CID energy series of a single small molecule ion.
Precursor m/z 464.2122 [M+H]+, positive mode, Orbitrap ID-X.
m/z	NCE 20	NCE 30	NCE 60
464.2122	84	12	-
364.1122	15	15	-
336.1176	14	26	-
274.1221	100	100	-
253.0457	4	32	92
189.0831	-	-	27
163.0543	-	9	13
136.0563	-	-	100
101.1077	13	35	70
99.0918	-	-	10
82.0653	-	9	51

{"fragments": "364.1122 C17H19FN3O3S+; 336.1176 C16H19FN3O2S+; 274.1221 C11H20N3O3S+; 189.0831 C11H10FN2+; 101.1077 C5H13N2+; 82.0653 C5H8N+", "formula": "C22H30FN5O3S", "name": "1-(1-{[1-(4-FLUOROPHENYL)-3,5-DIMETHYL-1H-PYRAZOL-4-YL]SULFONYL}PIPERIDINE-4-CARBONYL)-4-METHYLPIPERAZINE", "smiles": "N1(C)CCN(C(=O)C2CCN(S(=O)(=O)c3c(C)nn(-c4ccc(F)cc4)c3C)CC2)CC1"}
